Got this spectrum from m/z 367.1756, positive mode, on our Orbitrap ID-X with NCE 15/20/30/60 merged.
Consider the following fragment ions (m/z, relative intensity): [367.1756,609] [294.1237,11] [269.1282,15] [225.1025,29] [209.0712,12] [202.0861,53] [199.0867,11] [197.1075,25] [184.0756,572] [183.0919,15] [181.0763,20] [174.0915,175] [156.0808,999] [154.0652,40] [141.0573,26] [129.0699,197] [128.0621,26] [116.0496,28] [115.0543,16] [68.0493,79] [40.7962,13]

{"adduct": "[M+H]+", "candidate_formulas": "C12H26N6O5S (-0.6 ppm), C20H22N4O3 (-2.4 ppm), C13H27FN6OS2 (+3.1 ppm), C16H18N10O (+5.0 ppm); 35 CHNOPSFCl formulas within 5 ppm", "formula": "C20H22N4O3", "smiles": "CCc1nnc(C2CC(O)CN2C(=O)c2cc3ccc(C)cc3nc2C)o1"}
